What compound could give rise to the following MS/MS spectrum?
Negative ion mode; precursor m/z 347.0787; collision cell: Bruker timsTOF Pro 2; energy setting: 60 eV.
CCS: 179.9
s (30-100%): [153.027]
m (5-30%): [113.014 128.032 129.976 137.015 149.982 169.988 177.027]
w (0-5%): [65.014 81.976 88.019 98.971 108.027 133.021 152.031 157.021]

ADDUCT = [M-H]-
PRECURSOR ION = C16H13F2N4OS-
FRAGMENTS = 128.032 C6H4F2N-
FORMULA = C16H14F2N4OS
RDBE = 11
NAME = N-(2-cyanocyclopentyl)-2-[(3,5-difluorophenyl)amino]-1,3-thiazole-4-carboxamide
SMILES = C(#N)C1CCCC1NC(=O)c1csc(Nc2cc(F)cc(F)c2)n1
